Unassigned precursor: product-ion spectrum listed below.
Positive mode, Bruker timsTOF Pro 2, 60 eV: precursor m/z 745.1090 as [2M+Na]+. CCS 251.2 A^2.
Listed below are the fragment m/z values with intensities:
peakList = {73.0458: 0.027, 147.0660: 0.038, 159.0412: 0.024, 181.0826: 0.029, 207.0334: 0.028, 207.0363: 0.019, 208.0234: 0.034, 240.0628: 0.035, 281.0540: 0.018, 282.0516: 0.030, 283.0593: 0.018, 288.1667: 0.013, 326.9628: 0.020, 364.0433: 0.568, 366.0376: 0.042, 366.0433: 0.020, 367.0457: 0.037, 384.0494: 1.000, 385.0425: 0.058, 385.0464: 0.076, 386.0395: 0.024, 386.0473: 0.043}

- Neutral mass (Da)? 361.0596
- Formula, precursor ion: C30H28F6N2NaO8S2+
- MolecularFormula: C15H14F3NO4S
- double_bond_equivalents: 8
- List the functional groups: methoxy; aniline nitrogen; sulfonamide; benzene ring; trifluoromethyl
- Output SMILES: COc1ccc(OC)c(S(=O)(=O)Nc2ccccc2C(F)(F)F)c1
